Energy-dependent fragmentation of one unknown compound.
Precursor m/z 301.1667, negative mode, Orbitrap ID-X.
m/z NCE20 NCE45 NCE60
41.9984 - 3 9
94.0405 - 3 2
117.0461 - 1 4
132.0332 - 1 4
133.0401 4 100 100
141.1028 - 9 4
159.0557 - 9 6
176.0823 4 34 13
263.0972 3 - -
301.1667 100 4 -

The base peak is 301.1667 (C16H21N4O2-) when the collision energy is low and 133.0401 (C7H5N2O-) when it is high.
Q: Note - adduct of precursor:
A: [M-H]-
Q: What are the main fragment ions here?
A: 176.0823 C9H10N3O-, 133.0401 C7H5N2O-
Q: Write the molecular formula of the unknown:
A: C16H22N4O2
Q: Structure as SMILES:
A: O=C(CCC1CCNC1)NCCn1c(=O)[nH]c2ccccc21
